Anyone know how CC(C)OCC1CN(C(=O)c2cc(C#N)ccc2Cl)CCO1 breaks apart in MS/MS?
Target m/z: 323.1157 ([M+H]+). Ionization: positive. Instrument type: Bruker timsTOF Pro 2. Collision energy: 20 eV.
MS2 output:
mz 100.077 abund 0.08 "C5H10NO+"
mz 163.990 abund 0.28 "C8H3ClNO+"
mz 207.032 abund 0.07 "C10H8ClN2O+"
mz 208.017 abund 0.14 "C10H7ClNO2+"
mz 237.043 abund 0.03 "C11H10ClN2O2+"
mz 263.059 abund 0.29 "C13H12ClN2O2+"
mz 281.069 abund 1.00 "C13H14ClN2O3+"
